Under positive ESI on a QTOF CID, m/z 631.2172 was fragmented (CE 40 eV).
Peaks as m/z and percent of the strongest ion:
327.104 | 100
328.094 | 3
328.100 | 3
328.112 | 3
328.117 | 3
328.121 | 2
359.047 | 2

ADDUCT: [2M+Na]+
NEUTRAL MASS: 304.1147
FORMULA: C12H15F3N4O2
